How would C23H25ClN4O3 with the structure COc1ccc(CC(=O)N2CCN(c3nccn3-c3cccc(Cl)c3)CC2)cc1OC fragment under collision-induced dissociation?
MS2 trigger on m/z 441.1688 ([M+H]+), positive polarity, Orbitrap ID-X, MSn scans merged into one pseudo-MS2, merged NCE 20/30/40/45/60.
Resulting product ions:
high: m/z 263.106 [C13H16ClN4+]
mid: m/z 70.065 [C4H8N+] 107.049 [C7H7O+] 117.057 [C8H7N+] 151.075 [C9H11O2+] 194.048 [C9H9ClN3+] 220.064 [C11H11ClN3+] 441.169 [C23H26ClN4O3+]
low: m/z 56.049 [C3H6N+] 79.054 [C6H7+] 89.038 [C7H5+] 105.033 [C7H5O+] 157.063 [C9H7N3+] 179.037 [C9H8ClN2+] 206.048 [C10H9ClN3+] 261.090 [C13H14ClN4+]
